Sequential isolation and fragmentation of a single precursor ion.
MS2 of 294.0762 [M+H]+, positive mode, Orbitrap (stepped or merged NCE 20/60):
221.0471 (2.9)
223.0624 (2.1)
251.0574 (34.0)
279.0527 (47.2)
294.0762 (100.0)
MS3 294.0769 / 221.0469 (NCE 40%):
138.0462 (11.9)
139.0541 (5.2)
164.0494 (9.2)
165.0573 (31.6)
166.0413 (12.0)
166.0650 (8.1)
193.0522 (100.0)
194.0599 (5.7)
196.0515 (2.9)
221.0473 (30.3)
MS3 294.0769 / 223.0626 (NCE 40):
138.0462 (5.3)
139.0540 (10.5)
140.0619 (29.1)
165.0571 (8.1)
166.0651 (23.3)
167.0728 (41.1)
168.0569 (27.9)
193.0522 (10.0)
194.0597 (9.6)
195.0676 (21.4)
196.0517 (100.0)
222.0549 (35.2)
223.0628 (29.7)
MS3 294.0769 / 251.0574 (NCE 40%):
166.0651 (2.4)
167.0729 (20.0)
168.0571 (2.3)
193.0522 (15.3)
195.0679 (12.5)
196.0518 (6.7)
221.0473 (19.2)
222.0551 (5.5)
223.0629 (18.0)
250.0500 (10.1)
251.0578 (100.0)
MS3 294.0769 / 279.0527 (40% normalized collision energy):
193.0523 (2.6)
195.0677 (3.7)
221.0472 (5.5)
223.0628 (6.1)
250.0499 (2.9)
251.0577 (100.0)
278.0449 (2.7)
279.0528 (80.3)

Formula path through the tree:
C17H12NO4+, minus C3H5O2 gives C14H7NO2+
C17H12NO4+, minus C3H3O2 gives C14H9NO2+
C17H12NO4+, minus C2H3O gives C15H9NO3+
C17H12NO4+, minus CH3 gives C16H9NO4+
Formula: C17H11NO4
Class: Aristolactams
Smiles: c12cc3c4c(cc5c(OC)cccc5c4c1OCO2)NC3=O
Name: Aristololactam
